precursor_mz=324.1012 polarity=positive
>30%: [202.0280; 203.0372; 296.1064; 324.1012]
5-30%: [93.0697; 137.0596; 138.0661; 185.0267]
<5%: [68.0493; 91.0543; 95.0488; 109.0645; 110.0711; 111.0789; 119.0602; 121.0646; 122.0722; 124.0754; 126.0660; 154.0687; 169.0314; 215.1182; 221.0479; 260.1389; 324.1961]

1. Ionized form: [M+H]+
2. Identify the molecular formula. C14H17N3O4S
3. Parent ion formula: C14H18N3O4S+
4. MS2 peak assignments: 296.1064 C13H18N3O3S+, 202.0280 C6H8N3O3S+, 185.0267 C8H9O3S+, 138.0661 C6H8N3O+, 121.0646 C8H9O+, 110.0711 C5H8N3+, 93.0697 C7H9+, 91.0543 C7H7+
5. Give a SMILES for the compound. COc1ccc(C)cc1S(=O)(=O)N1CCC(c2ncon2)C1
6. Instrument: Orbitrap ID-X
7. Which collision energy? NCE 20%
